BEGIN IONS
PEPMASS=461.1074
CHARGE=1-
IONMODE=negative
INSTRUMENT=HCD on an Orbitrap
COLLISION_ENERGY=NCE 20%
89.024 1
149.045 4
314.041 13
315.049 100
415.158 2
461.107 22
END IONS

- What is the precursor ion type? [M-H]-
- Write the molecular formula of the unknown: C22H22O11
- Note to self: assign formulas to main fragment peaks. 315.049 C16H11O7-; 314.041 C16H10O7-; 149.045 C5H9O5-
- Any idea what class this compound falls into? Phenylpropanoids and polyketides > Flavonoids > Flavonoid glycosides
- Proposed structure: COc1cc(O)c2c(=O)c(OC3OC(C)C(O)C(O)C3O)c(-c3ccc(O)cc3)oc2c1O
